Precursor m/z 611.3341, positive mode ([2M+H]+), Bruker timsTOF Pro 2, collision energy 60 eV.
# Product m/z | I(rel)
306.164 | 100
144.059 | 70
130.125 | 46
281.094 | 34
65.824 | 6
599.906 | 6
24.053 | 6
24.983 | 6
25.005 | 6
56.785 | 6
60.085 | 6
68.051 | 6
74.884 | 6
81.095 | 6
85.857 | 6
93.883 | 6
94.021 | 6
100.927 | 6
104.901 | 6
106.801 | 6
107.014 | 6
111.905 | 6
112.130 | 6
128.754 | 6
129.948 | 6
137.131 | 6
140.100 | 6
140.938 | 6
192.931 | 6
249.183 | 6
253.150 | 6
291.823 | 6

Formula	C17H23NO4
Smiles	CCOCC1CCN(C(=O)Cc2ccc(C(=O)OC)cc2)C1
Name	methyl 4-{2-[3-(ethoxymethyl)pyrrolidin-1-yl]-2-oxoethyl}benzoate
